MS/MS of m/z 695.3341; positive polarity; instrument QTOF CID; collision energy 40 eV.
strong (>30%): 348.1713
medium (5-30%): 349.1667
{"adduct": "[2M+H]+", "formula": "C21H21N3O2", "fragments": "348.1713 C21H22N3O2+"}
